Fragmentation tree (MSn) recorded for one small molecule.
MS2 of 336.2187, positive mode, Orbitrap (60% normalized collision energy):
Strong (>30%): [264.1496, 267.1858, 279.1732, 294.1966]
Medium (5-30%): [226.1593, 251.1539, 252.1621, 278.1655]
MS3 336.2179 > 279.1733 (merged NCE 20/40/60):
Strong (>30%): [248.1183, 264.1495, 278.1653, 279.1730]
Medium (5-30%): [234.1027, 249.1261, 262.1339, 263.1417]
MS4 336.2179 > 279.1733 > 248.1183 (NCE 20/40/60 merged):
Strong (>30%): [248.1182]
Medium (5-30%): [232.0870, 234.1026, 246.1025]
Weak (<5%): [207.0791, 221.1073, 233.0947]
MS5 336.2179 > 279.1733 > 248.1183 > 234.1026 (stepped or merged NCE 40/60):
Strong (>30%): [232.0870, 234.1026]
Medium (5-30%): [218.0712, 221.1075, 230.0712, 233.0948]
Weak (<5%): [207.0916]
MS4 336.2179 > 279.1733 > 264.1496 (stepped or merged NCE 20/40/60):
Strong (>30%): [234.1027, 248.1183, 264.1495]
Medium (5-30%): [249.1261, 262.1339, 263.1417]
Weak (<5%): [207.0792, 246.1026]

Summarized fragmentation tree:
C20H26N5+ -(C2H5N2)-> C18H21N3+ -(C2H7)-> C16H14N3+ -(CH2)-> C15H12N3+
C20H26N5+ -(C2H5N2)-> C18H21N3+ -(CH3)-> C17H18N3+
{"adduct": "[M+H]+", "formula": "C20H25N5", "smiles": "c1cc(C(C)(C)C)cc(-c2cc(C(C)(C)C)cc(C(N)=NC#N)n2)n1"}
